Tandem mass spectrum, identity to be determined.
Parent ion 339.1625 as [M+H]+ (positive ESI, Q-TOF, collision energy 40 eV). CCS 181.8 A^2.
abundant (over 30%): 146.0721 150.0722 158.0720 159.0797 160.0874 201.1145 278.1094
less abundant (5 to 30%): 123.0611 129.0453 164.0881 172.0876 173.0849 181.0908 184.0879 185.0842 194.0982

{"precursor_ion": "C19H20FN4O+", "fragments": "278.1094 C17H13FN3+, 159.0797 C11H11O+, 150.0722 C9H9FN+", "formula": "C19H19FN4O", "rdbe": "12", "smiles": "Nc1nc(CN2CCOC(c3ccc(F)cc3)C2)nc2ccccc12"}
